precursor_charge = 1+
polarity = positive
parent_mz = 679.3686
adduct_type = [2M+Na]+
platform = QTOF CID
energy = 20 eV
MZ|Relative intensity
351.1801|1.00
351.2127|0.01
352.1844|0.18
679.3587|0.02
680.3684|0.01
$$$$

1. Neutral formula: C18H24N4O2
2. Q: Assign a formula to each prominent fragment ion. 351.1801 C18H24N4NaO2+
